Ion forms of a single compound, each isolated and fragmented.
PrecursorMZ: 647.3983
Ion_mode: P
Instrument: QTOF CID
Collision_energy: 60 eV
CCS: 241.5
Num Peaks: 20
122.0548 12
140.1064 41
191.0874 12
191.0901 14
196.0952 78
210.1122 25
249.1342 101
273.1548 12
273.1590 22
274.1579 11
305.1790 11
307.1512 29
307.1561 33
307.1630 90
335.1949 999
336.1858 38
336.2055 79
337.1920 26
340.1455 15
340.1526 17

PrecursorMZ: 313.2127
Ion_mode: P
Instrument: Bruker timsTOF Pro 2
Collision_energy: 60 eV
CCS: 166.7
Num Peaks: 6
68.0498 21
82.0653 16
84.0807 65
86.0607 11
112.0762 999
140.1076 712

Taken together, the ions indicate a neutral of 312.2045 from 647.3983 as [2M+Na]+; 312.2054 from 313.2127 as [M+H]+.
formula: C16H28N2O4
fragments: from the [2M+Na]+ precursor, 335.1949 C16H28N2NaO4+, 307.1630 C14H24N2NaO4+, 196.0952 C8H15NNaO3+, 140.1064 C8H14NO+
smiles: O=C(N1CCCC(OCCO)C1)C1(N2CCOCC2)CCC1
